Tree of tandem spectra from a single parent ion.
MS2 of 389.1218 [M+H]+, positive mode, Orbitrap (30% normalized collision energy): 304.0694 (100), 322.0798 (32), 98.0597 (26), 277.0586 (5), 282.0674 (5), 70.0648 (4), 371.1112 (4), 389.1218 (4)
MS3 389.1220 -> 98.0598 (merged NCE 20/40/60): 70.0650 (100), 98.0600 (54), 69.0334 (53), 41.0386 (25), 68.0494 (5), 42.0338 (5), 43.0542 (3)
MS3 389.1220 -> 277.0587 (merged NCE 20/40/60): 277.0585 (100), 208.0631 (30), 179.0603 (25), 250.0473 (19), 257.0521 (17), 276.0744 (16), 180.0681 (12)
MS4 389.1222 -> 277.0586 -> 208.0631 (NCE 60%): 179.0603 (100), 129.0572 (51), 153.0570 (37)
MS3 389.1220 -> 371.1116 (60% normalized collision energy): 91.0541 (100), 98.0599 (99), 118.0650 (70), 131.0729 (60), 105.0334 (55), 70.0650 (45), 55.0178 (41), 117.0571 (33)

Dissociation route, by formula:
C19H16F3N4O2+ -(C14H8F3N3O)-> C5H8NO+
C19H16F3N4O2+ -(C5H8N2O)-> C14H8F3N2O+
C19H16F3N4O2+ -(H2O)-> C19H14F3N4O+
From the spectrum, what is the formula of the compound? C19H15F3N4O2. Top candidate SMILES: N#Cc1cc(C(=O)Nc2cccc(CN3CCCC3=O)c2)cnc1C(F)(F)F.
